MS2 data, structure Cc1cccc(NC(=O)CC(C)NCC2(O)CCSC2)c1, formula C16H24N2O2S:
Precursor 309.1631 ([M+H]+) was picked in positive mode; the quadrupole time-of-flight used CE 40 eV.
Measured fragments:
low abundance (<5%): [91.055; 106.066; 150.092]
less abundant (5-30%): [87.027; 97.011; 99.027; 108.082; 134.060; 142.069]
abundant (>30%): [101.043; 160.079]
Ion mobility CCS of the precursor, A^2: 181.5
